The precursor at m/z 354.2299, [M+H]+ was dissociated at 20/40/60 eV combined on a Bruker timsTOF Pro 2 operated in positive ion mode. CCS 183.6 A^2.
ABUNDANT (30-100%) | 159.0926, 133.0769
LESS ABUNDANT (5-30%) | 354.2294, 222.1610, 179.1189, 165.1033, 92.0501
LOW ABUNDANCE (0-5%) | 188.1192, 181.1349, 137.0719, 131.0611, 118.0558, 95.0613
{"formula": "C20H27N5O", "groups": "secondary amine, benzene ring, imidazole, pyrazole", "smiles": "C1(c2ccnn2C)OCCCC1CNC(C)c1nc2ccccc2n1C"}
